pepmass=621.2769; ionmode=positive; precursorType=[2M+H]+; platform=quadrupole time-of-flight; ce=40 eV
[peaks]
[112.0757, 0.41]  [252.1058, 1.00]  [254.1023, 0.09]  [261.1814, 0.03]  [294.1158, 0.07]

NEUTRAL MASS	310.1351
FORMULA	C15H22N2O3S
RDBE	6
SMILES	CC(C)c1ccc(S(=O)(=O)NC2(CC(N)=O)CCC2)cc1
